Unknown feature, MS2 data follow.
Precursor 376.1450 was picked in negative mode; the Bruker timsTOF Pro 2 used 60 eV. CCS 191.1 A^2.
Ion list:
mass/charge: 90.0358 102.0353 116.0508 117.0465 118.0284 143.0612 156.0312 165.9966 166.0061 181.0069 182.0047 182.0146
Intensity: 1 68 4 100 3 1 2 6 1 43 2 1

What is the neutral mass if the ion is [M-H]-? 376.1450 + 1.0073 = 377.1523 Da.
94 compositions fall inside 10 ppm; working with C17H23N5O3S (+0.3 ppm; RDBE 9).
The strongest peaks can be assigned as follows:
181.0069 C7H5N2O2S-, loss of C10H17N3O
165.9966 C7H4NO2S-, loss of C10H18N4O
102.0353 C7H4N-, loss of C10H18N4O3S
Interpreted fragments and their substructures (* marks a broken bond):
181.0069 *NS(=O)(=O)c1cccc(C#N)c1
165.9966 *S(=O)(=O)c1cccc(C#N)c1
102.0353 *c1cccc(C#N)c1
Matched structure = 2-(3-cyanobenzenesulfonamido)-N-({1,4-diazabicyclo[2.2.2]octan-2-yl}methyl)propanamide, C17H23N5O3S, CC(NS(=O)(=O)c1cccc(C#N)c1)C(=O)NCC1CN2CCN1CC2
